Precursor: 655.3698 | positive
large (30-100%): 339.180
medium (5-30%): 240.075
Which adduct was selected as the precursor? [2M+Na]+. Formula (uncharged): C17H24N4O2. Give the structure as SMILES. CCC1CCN(C(=O)NC2CCCN(c3cccnc3)C2=O)C1. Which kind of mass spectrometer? Bruker timsTOF Pro 2. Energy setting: 40 eV. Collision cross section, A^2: 252.8.
